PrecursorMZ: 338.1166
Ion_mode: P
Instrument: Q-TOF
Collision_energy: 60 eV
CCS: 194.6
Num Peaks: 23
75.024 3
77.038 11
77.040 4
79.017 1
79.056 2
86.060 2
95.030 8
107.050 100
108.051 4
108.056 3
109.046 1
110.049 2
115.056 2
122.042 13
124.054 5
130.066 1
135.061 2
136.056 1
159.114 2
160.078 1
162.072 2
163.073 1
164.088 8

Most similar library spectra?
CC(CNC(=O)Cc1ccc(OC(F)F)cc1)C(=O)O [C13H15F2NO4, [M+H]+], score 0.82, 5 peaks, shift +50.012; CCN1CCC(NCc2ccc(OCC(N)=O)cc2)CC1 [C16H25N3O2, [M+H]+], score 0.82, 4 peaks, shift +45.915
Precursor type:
[M+Na]+
Formulas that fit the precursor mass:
C18H18FNO3 (+1.0 ppm), C9H21N3O9 (-1.3 ppm), C10H17N7O5 (-5.5 ppm); 43 CHNOPSFCl formulas within 10 ppm
Which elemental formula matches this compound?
C18H18FNO3
Identify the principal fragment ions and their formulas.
122.042 C7H5FN+, 107.050 C7H7O+, 77.038 C6H5+
Compound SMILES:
CC(C)OC(=O)c1ccc(NC(=O)Cc2ccccc2F)cc1
Putative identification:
propan-2-yl 4-[2-(2-fluorophenyl)acetamido]benzoate
